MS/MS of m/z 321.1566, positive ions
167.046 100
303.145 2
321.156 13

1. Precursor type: [M+H]+
2. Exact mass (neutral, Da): 320.1485
3. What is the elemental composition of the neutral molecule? C15H20N4O4
4. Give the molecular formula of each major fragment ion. 167.046 C7H7N2O3+
5. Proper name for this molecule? N-[(1-cyclopropyl-5-oxopyrrolidin-3-yl)methyl]-4,6-dimethoxypyrimidine-5-carboxamide
6. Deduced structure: COc1ncnc(OC)c1C(=O)NCC1CC(=O)N(C2CC2)C1
7. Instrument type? Bruker timsTOF Pro 2
8. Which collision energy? 20 eV
9. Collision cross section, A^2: 166.2
